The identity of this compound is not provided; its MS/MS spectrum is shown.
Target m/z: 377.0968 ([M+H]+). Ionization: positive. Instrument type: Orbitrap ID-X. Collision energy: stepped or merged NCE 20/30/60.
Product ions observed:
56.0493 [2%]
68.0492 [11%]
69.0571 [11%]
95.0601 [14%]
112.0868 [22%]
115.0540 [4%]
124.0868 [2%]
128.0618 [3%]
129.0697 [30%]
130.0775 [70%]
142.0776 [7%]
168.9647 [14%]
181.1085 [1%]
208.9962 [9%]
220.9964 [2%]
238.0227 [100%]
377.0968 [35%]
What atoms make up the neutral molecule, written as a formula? C17H21BrN4O. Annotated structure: Cc1n[nH]c(C)c1NC(=O)CN1CCCC1c1cccc(Br)c1.
